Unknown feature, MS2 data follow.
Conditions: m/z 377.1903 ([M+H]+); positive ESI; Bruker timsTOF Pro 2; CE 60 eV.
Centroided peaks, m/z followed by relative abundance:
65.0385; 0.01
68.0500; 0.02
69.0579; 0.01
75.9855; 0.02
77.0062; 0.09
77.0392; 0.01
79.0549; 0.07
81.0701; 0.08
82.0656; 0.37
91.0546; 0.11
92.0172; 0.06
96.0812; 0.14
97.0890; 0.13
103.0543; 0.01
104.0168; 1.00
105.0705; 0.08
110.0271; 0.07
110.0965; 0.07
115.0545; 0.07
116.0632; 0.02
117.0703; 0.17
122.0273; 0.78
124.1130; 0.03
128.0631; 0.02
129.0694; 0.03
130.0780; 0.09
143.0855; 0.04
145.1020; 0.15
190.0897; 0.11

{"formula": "C20H28N2O3S", "groups": "urea, benzene ring", "smiles": "c12ccccc1CCC(NC(=O)N1CCC3(CCC3)S(=O)(=O)CC1)CC2"}
